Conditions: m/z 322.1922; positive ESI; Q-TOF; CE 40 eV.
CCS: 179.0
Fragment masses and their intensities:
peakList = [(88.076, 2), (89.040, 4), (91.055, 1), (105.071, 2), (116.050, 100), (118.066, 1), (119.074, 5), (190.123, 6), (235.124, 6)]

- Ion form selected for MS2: [M+H]+
- Formula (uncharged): C20H23N3O
- Structure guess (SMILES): C1CN(C(CNCc2ccc(C#N)cc2)c2ccccc2)CCO1
- What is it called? 4-({[2-(morpholin-4-yl)-2-phenylethyl]amino}methyl)benzonitrile
